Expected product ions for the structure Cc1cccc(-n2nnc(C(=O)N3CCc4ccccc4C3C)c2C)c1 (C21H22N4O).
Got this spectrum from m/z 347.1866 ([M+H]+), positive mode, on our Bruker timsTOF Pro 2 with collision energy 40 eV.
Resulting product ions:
Product m/z  I(rel)  Annotation
91.055  56  C7H7+
129.071  19  C10H9+
132.082  75  C9H10N+
144.082  52  C10H10N+
146.097  45  C10H12N+
172.077  55  C11H10NO+
174.092  100  C11H12NO+
CCS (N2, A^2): 189.2
